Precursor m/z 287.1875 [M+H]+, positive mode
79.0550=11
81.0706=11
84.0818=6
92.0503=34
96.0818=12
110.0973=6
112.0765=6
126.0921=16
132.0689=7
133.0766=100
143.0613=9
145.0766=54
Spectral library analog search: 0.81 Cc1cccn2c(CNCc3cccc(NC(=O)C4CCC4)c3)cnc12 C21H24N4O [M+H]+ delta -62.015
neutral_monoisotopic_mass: 286.1794
What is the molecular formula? C16H22N4O
Identify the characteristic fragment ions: 84.0818 = tetrahydropyridinium (piperidine type)
What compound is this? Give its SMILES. Cc1cccn2c(CN3CCCC(CC(N)=O)C3)cnc12
Which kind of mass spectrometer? Bruker timsTOF Pro 2
Energy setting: 60 eV
CCS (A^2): 163.4
